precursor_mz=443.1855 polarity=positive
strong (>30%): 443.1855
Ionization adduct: [M+H]+. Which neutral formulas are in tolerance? C21H26N6O3S (-1.1 ppm), C25H27FO6 (-2.1 ppm), C23H27ClN4O3 (+2.4 ppm); 101 CHNOPSFCl formulas within 5 ppm. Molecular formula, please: C21H26N6O3S. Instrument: Orbitrap ID-X. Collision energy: NCE 20.
